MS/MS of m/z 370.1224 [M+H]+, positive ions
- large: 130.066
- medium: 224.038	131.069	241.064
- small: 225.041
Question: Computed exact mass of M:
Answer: 369.1147
Question: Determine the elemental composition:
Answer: C19H19N3O3S
Question: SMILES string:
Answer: N1(c2ccc(C(=O)NCc3cc4ccccc4[nH]3)cc2)CCCS1(=O)=O
Question: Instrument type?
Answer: Bruker timsTOF Pro 2
Question: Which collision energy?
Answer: 20 eV
Question: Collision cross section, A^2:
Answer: 196.5
